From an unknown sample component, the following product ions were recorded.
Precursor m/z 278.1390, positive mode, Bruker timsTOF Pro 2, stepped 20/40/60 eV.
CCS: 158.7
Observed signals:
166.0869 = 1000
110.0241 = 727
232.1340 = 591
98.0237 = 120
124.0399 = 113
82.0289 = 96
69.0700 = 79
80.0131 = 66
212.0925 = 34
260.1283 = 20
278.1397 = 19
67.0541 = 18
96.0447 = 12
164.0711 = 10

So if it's [M+H]+, the molecule itself is 278.1390 - 1.0073 = 277.1317 Da.
Searched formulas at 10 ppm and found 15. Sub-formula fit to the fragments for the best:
C15H19NO4 +1.1 ppm, 99%
C8H19N7O2S -1.3 ppm, 43%
C9H20N5O3P +4.9 ppm, 78%
C8H16FN7O3 +6.7 ppm, 78%
C13H18F3NO2 +10.0 ppm, 77%
Top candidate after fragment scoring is C15H19NO4 at +1.1 ppm with RDBE 7.
Interpreting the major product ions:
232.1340 C14H18NO2+, loss of formic acid (or H2O + CO) (CH2O2)
212.0925 C10H14NO4+, loss of C5H6
166.0869 C9H12NO2+, loss of C6H8O2
124.0399 C6H6NO2+, loss of C9H14O2
110.0241 C5H4NO2+, loss of C10H16O2
98.0237 C4H4NO2+, loss of C11H16O2
80.0131 C4H2NO+, loss of C11H18O3
69.0700 C5H9+, loss of C10H11NO4
Bond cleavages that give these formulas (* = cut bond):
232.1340 *C(CC(C)C)N1C(=O)C2C3C=CC(C3)C2C1=O
212.0925 *C1C(=O)N(C(CC(C)C)C(=O)O)C(=O)C1*
69.0700 *C(*)CC(C)C
Formula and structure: C15H19NO4; C12C=CC(C1)C1C(=O)N(C(CC(C)C)C(=O)O)C(=O)C21
